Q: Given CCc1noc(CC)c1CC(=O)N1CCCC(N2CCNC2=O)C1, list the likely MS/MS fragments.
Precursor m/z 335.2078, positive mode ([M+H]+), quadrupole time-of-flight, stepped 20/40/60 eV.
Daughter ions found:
mz,intensity
82.0653,45
84.0811,636
87.0556,22
99.0557,29
110.0608,226
138.0921,150
153.1027,48
166.0880,109
170.1296,551
249.1606,67
335.2082,999
Ion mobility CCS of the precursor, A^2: 175.9
